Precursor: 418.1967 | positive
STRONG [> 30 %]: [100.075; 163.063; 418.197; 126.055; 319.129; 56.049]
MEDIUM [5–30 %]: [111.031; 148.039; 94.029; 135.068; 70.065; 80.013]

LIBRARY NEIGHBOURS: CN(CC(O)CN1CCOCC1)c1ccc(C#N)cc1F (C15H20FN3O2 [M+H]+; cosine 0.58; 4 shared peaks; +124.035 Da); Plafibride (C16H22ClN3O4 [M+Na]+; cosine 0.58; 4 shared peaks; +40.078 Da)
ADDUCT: [M+H]+
NEUTRAL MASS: 417.1900
FORMULA: C21H27N3O6
DIAGNOSTIC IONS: 100.075 = methylene-morpholinium
RDBE: 10
SMILES: c1cc(NC(=O)Cn2cc(OC)c(=O)cc2CN2CCOCC2)cc(OC)c1OC
INSTRUMENT: Orbitrap ID-X, MSn scans merged into one pseudo-MS2
COLLISION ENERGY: stepped or merged NCE 20/40/45/60
